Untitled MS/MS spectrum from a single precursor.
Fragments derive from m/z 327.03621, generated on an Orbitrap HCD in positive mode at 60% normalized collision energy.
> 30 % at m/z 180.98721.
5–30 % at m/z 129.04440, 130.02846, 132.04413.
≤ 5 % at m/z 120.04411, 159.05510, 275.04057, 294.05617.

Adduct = [M+H]+
Formula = C17H11ClN2OS
Smiles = c12ccccc1[nH]c(Cc1csc3ccc(Cl)cc13)nc2=O
